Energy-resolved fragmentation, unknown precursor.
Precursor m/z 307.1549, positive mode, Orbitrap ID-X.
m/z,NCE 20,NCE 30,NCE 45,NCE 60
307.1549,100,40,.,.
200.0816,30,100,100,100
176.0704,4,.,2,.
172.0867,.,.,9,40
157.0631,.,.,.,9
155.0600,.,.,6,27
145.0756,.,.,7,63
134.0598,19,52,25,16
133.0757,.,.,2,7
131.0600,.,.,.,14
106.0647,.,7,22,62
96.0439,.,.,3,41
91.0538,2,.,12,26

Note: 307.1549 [C18H19N4O+] is the top peak at low CE, replaced by 200.0816 [C11H10N3O+] once the energy is high.
The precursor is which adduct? [M+H]+
Annotate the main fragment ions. 200.0816 C11H10N3O+, 172.0867 C10H10N3+, 155.0600 C10H7N2+, 134.0598 C8H8NO+, 106.0647 C7H8N+, 91.0538 C7H7+
Top-ranked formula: C18H18N4O
Tentative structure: CCc1c(C(=O)N(C)c2ccccc2)cnn1-c1ccccn1
